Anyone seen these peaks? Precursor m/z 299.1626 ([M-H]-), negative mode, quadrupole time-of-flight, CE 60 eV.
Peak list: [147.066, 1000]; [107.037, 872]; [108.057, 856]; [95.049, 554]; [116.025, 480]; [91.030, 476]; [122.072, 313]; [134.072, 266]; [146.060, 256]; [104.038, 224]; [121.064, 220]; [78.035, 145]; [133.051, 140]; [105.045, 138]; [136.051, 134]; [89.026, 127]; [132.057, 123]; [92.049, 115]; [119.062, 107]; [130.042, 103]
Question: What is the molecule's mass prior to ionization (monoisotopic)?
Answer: 300.1699
Question: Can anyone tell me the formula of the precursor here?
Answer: C15H19N6O-
Question: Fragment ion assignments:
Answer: 147.066 C7H7N4-, 116.025 C6H2N3-, 108.057 C5H6N3-, 107.037 C4H3N4-, 95.049 C6H7O-
Question: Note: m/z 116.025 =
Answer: C6H2N3-
Question: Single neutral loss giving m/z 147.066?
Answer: C8H12N2O
Question: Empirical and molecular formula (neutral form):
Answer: C15H20N6O
Question: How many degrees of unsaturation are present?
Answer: 9
Question: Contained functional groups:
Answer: methoxy, tertiary amine, nitrile, pyrrolidine
Question: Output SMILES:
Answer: COC1CC(c2nc(C)n[nH]2)N(Cc2cc(C#N)n(C)c2)C1
